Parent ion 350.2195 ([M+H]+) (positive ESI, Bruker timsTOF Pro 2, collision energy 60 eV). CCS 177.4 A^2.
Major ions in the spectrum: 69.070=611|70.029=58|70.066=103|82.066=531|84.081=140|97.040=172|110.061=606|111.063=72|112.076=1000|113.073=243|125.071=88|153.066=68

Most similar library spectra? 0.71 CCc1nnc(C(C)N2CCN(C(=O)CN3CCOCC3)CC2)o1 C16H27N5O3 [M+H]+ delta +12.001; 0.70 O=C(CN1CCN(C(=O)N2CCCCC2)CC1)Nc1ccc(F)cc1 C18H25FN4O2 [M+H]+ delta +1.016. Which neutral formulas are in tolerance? C14H28FN5O4 (-0.9 ppm), C15H32N3O4P (-2.3 ppm), C17H27N5O3 (+2.4 ppm), C12H28ClN9O (+4.8 ppm), C16H31NO7 (+6.2 ppm); 19 CHNOPSFCl formulas within 10 ppm. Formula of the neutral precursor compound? C17H27N5O3. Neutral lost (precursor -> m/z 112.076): C11H18N4O2. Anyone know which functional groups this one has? urea, piperidine, piperazine. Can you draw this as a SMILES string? CCc1ncc(CNC(=O)N2CCN(C(=O)N3CCCCC3)CC2)o1. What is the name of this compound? N-[(2-ethyl-1,3-oxazol-5-yl)methyl]-4-(piperidine-1-carbonyl)piperazine-1-carboxamide.
